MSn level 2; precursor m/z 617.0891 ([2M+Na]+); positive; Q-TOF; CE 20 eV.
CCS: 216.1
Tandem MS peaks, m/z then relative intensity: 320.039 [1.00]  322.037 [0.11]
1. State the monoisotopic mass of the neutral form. 297.0493
2. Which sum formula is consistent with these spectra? C13H15NO3S2
3. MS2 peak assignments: 320.039 C13H15NNaO3S2+
